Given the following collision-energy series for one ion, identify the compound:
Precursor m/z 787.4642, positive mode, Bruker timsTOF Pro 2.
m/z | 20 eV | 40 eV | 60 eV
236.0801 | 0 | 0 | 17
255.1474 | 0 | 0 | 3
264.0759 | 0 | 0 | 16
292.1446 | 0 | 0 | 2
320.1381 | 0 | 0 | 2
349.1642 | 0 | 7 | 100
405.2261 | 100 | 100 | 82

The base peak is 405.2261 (C22H30N4NaO2+) when the collision energy is low and 349.1642 (C18H22N4NaO2+) when it is high.
1. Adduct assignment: [2M+Na]+
2. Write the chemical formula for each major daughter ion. 405.2261 C22H30N4NaO2+, 349.1642 C18H22N4NaO2+, 264.0759 C15H10N3O2+, 236.0801 C12H11N3NaO+
3. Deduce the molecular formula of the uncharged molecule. C22H30N4O2
4. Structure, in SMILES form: CC(C)(C)n1nccc1C(=O)NC(Cc1ccccc1)C(=O)N1CCCCC1
